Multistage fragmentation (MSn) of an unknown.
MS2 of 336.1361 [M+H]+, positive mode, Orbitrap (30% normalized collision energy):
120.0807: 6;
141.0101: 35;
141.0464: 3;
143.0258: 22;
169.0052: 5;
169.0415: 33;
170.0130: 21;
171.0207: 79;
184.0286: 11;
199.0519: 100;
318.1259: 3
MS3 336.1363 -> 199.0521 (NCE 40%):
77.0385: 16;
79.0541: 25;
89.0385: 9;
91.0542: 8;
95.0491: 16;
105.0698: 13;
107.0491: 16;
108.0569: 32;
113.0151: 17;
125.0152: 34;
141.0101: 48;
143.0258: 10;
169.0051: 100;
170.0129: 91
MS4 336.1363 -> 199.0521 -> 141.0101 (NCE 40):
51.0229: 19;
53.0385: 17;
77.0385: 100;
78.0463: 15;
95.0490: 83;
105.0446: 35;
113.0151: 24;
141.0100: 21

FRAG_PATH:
C18H23ClNO3+ -(C8H11NO)-> C10H12ClO2+ -(C3H6O)-> C7H6ClO+
1. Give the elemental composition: C18H22ClNO3
2. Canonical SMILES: CCOc1c(CNCC(O)c2ccccc2)cc(Cl)cc1OC
